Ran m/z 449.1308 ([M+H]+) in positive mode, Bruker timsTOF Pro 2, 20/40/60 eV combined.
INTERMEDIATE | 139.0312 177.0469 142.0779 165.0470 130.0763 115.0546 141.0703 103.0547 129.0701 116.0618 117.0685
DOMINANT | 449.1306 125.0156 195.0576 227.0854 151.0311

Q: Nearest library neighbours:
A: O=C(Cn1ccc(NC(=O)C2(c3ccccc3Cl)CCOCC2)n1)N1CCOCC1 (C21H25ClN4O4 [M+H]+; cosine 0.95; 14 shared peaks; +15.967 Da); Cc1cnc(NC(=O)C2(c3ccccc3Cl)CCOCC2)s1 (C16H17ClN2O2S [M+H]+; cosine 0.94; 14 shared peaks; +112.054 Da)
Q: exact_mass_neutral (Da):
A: 448.1224
Q: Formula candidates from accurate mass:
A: C12H23ClF6N6OS (-2.6 ppm), C22H25ClN2O4S (+2.6 ppm), C25H18F6O (-5.9 ppm), C27H25ClO2S (-6.4 ppm), C15H24N6O6S2 (+8.1 ppm); 302 CHNOPSFCl formulas within 10 ppm
Q: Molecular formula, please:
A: C22H25ClN2O4S
Q: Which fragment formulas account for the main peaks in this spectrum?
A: 195.0576 C11H12ClO+, 177.0469 C11H10Cl+, 165.0470 C10H10Cl+, 151.0311 C9H8Cl+, 142.0779 C11H10+, 139.0312 C8H8Cl+, 130.0763 C10H10+, 125.0156 C7H6Cl+
Q: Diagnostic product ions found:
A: 125.0156 = chlorobenzyl
Q: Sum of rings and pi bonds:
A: 11
Q: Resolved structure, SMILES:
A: CNS(=O)(=O)c1cccc2c1CCN(C(=O)C1(c3ccccc3Cl)CCOCC1)C2
Q: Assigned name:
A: 2-[4-(2-chlorophenyl)oxane-4-carbonyl]-N-methyl-1,2,3,4-tetrahydroisoquinoline-5-sulfonamide
